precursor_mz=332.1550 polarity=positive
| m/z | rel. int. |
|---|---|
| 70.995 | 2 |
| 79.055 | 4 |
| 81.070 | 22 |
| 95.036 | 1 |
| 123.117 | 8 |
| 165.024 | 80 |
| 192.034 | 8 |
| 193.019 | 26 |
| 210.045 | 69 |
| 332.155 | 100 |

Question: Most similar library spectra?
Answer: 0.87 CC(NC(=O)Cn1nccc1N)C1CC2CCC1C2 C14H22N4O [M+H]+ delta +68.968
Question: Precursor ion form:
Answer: [M+H]+
Question: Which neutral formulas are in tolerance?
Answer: C16H21N5OS (+3.1 ppm), C10H24Cl2FN7 (+6.9 ppm), C11H21F4N5S (+7.1 ppm), C13H27F2NO2S2 (+7.8 ppm), C10H26ClN5O3S (+9.8 ppm); 43 CHNOPSFCl formulas within 10 ppm
Question: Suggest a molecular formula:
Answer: C16H21N5OS
Question: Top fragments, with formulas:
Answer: 210.045 C7H8N5OS+; 193.019 C7H5N4OS+; 192.034 C7H6N5S+; 165.024 C6H5N4S+; 123.117 C9H15+; 81.070 C6H9+; 79.055 C6H7+
Question: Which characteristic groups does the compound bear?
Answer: amide, thiazole
Question: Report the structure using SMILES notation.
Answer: CC(NC(=O)Cc1csc(-c2nnc[nH]2)n1)C1CC2CCC1C2
Question: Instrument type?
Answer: Bruker timsTOF Pro 2
Question: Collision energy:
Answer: 20/40/60 eV combined
Question: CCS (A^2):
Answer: 185.5
